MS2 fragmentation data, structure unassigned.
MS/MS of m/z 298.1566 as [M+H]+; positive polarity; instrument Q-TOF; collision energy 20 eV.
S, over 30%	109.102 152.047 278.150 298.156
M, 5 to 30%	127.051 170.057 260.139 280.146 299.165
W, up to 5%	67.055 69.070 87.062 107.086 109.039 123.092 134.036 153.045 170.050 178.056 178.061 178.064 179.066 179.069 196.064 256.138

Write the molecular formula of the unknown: C14H20FN3O3. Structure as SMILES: OC(=O)c1cnn(C)c1C(=O)NC(C)C1CCC(F)CC1.
